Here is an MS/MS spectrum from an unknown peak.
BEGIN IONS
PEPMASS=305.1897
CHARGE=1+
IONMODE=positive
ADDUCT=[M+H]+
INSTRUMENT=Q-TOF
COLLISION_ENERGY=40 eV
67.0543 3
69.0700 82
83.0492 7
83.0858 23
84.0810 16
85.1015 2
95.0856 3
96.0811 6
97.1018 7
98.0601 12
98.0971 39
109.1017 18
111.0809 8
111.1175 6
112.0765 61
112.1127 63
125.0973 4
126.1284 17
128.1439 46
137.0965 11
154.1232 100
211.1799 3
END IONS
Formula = C14H28N2O3S
Groups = sulfone, urea, piperidine
Smiles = CCS(=O)(=O)CC(C)NC(=O)N1CCC(C(C)C)CC1
